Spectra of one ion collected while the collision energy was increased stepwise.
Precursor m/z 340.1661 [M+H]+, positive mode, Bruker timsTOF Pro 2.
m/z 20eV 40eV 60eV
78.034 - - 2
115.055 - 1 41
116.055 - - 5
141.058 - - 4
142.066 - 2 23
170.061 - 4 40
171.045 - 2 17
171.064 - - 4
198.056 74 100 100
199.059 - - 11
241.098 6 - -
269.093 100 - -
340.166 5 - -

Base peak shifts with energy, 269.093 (C15H13N2O3+) first, then 198.056 (C12H8NO2+) at the top of the ramp.
1. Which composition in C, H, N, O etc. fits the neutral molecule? C19H21N3O3
2. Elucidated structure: CN(CC(=O)N1CCCC1)C(=O)c1ccccc1Oc1cccnc1
